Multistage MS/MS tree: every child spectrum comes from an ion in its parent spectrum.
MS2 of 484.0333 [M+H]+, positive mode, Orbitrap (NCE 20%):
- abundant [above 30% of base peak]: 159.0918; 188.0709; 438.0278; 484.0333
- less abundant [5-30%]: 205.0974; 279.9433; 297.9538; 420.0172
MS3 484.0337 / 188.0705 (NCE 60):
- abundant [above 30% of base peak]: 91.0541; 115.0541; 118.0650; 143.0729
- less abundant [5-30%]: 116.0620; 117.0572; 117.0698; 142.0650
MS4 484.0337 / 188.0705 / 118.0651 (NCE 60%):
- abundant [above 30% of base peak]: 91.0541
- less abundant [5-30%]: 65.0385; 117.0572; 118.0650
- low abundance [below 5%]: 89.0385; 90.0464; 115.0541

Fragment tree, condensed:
C22H19BrN3O3S+, minus C11H9BrN2OS gives C11H10NO2+, minus C3H2O2 gives C8H8N+
1. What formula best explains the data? C22H18BrN3O3S
2. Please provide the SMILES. O=C(Cc1csc(-c2cccc(Br)c2)n1)NC(Cc1c[nH]c2ccccc12)C(=O)O
3. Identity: (2S)-2-{2-[2-(3-bromophenyl)-1,3-thiazol-4-yl]acetamido}-3-(1H-indol-3-yl)propanoic acid
